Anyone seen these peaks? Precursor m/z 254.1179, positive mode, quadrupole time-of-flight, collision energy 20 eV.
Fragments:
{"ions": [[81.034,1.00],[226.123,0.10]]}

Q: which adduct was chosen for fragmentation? [M+H-NH3]+
Candidate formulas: C16H18N2O2 (+1.3 ppm), C13H22ClF3 (+3.6 ppm), C11H18F4N2O (+6.1 ppm), C10H20F2N2O4 (-7.2 ppm); 20 CHNOPSFCl formulas within 10 ppm
State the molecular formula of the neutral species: C16H18N2O2
The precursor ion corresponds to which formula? C16H16NO2+
Main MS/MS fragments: 226.123 C15H16NO+, 81.034 C5H5O+
rdbe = 9
What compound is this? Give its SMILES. CC1c2ccccc2CCN1C(=O)c1ccc(CN)o1
